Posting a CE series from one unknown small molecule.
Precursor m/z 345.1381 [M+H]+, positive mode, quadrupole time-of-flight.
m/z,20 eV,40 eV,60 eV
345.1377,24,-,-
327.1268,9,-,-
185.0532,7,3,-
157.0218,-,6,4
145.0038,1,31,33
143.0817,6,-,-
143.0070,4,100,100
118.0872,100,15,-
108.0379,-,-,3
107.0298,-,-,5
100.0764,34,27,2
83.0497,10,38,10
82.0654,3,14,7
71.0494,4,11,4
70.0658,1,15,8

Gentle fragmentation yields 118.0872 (C5H12NO2+) as the main ion, while stronger fragmentation makes 143.0070 (C7H5ClF+) the main ion.
Determine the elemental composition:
C16H22ClFN2O3
Any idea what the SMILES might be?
CC(C)C(NC(=O)NCC1(O)CCOC1)c1ccc(Cl)cc1F
